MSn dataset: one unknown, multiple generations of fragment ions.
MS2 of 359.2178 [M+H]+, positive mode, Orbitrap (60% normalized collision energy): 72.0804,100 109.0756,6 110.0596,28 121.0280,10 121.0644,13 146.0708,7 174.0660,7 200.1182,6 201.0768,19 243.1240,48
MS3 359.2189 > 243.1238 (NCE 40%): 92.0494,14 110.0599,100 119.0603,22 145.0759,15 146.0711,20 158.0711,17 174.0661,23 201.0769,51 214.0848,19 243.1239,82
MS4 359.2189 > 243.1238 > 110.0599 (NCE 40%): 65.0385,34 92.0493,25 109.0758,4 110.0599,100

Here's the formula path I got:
C18H27N6O2+ -(C5H12N2O)-> C13H15N4O+ -(C7H7N3)-> C6H8NO+
So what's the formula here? C18H26N6O2. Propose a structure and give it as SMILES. CCCc1c(NC(=O)NC(CCC)C(N)=O)cnn1-c1cc(C)ccn1. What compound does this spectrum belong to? (2S)-2-({[1-(4-methylpyridin-2-yl)-5-propyl-1H-pyrazol-4-yl]carbamoyl}amino)pentanamide.
